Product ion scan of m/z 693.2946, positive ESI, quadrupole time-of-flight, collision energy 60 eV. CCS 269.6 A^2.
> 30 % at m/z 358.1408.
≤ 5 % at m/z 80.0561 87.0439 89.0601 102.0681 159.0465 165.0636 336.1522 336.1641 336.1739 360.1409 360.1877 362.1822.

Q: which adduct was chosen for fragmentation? [2M+Na]+
Assigned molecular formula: C21H21NO3
Annotation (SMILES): Cc1cccc2cc(C(=O)N3CCC(CO)(c4ccccc4)C3)oc12
